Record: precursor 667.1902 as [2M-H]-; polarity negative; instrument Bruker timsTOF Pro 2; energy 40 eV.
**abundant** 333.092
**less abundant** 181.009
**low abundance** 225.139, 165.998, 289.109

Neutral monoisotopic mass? 334.0987
What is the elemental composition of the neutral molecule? C16H18N2O4S
Top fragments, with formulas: 181.009 C7H5N2O2S-
Proposed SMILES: N1(S(=O)(=O)c2ccccc2C#N)CCC(C2(C(=O)O)CC2)CC1
